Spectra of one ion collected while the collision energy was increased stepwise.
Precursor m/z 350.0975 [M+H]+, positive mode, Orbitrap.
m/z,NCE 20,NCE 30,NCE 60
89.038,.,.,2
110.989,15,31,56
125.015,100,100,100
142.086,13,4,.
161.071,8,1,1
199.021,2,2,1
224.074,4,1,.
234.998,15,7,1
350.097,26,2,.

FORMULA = C18H20ClNO2S
SMILES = O=C(c1ccsc1)N1CCC(COCc2ccc(Cl)cc2)CC1
